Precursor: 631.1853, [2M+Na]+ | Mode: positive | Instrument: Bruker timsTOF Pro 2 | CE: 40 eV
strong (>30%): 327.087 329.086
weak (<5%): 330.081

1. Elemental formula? C16H17ClN2O2
2. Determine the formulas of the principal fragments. 327.087 C16H17ClN2NaO2+
